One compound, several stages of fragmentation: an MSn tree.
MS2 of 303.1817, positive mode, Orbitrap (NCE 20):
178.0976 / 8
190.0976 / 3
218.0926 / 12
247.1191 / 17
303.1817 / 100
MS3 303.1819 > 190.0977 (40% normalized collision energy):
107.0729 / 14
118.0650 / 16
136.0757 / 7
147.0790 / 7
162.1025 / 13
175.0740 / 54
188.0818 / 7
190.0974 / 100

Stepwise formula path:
C16H23N4O2+ -(C6H11NO)-> C10H12N3O+
adduct: [M+H]+
formula: C16H22N4O2
smiles: n1c(OCC(=O)N2CCC2(C)C)c2c(C)cc(C)nc2n1C
